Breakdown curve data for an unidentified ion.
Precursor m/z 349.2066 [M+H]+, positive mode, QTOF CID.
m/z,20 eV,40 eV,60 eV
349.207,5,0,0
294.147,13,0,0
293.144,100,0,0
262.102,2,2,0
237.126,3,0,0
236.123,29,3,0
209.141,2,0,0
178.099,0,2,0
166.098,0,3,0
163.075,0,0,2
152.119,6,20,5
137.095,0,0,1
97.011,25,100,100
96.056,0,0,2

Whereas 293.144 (C14H21N4OS+) is the most intense fragment under gentle conditions, 97.011 (C5H5S+) prevails under harsh ones.
What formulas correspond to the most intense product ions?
293.144 C14H21N4OS+; 97.011 C5H5S+
What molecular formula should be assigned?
C18H28N4OS
Write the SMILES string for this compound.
CN(Cc1cccs1)C(=O)Nc1cc(C(C)(C)C)nn1C(C)(C)C
